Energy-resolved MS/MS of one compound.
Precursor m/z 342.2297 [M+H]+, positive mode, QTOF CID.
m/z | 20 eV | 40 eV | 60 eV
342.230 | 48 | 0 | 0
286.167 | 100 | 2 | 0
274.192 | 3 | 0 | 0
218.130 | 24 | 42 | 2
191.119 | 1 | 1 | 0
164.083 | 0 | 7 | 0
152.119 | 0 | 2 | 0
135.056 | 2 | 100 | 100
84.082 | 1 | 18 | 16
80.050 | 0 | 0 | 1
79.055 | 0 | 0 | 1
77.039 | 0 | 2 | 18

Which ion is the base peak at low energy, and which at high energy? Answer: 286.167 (C15H20N5O+) and 135.056 (C7H7N2O+), respectively.
Determine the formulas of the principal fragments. 286.167 C15H20N5O+, 218.130 C12H16N3O+, 135.056 C7H7N2O+, 84.082 C5H10N+. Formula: C19H27N5O. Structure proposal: CC(C)(C)n1nc(C2CC2)cc1C(=O)N1CCCC(n2cccn2)C1.
